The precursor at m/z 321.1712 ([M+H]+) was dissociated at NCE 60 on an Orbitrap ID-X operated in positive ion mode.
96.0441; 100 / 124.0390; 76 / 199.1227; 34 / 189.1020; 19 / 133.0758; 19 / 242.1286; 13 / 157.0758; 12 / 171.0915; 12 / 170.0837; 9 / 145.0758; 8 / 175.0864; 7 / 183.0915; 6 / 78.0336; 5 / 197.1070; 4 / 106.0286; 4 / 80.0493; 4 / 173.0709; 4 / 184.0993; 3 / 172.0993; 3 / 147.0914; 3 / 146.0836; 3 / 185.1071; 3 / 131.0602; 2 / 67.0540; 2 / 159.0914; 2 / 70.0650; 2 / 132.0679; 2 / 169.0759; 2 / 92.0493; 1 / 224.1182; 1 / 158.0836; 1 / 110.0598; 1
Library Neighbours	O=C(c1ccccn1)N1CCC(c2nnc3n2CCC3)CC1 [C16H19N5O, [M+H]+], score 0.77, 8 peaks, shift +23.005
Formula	C19H20N4O
Fragments	199.1227 C13H15N2+; 189.1020 C11H13N2O+; 96.0441 C5H6NO+
Smiles	Cn1c(C2CCCCN2C(=O)c2ccccn2)nc2ccccc21
